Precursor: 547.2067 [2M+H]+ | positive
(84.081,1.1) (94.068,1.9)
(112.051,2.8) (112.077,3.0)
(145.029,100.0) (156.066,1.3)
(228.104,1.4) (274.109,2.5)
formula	C15H15NO4
smiles	o1cc(C(=O)N2CCC(C(=O)O)CC2)c2ccccc12
instrument	Bruker timsTOF Pro 2
collision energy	60 eV
ccs	223.1
